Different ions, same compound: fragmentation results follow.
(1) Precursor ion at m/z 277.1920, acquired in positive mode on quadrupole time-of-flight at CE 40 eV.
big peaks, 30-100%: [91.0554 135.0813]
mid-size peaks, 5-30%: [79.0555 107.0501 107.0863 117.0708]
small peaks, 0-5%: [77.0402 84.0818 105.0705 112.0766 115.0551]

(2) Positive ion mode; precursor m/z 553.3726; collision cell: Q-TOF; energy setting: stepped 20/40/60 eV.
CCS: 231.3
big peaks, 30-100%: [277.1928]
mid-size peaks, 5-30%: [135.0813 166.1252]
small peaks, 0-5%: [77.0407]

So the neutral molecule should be 276.1847 from 277.1920 as [M+H]+; 276.1827 from 553.3726 as [2M+H]+.
- What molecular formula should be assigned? C16H24N2O2
- Assign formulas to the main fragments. from the [2M+H]+ precursor, 277.1928 C16H25N2O2+, 135.0813 C9H11O+
- Suggested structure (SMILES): CCOc1ccccc1CN(C)C(=O)C1CCCC1N
- Known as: 2-amino-N-[(2-ethoxyphenyl)methyl]-N-methylcyclopentane-1-carboxamide
